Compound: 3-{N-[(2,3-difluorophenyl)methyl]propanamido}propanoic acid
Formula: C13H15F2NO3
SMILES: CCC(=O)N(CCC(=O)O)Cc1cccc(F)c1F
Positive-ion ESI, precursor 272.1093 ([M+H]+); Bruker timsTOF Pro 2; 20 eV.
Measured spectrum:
{"x": [127.0358,128.0713,156.0626,198.0728,212.0884,214.0334,216.0833,254.0993,272.1094],
 "h": [200,26,944,126,50,26,1000,150,25],
 "annotation": ["C7H5F2+","C6H10NO2+","C8H8F2N+","C10H10F2NO+","C11H12F2NO+","","C10H12F2NO2+","C13H14F2NO2+","C13H16F2NO3+"]}
Collision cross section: 153.8
